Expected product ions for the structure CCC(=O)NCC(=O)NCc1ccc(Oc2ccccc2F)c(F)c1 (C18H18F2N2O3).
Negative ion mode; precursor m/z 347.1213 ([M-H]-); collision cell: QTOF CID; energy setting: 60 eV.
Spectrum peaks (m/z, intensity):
95.030 7
111.025 100
132.048 2
136.020 18
138.037 71
165.034 24
185.040 6
205.047 12
CCS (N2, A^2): 192.3
